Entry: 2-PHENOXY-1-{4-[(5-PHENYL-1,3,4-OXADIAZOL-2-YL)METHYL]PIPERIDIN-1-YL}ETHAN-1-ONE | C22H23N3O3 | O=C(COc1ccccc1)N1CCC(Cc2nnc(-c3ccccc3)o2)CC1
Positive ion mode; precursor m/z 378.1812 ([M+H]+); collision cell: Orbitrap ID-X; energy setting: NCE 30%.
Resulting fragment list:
MODERATE: 131.0603 [C8H7N2+]	213.1022 [C13H13N2O+] | INTENSE: 82.0650 [C5H8N+]	107.0490 [C7H7O+]	244.1444 [C14H18N3O+]	256.1443 [C15H18N3O+]	284.1395 [C16H18N3O2+]	378.1806 [C22H24N3O3+]
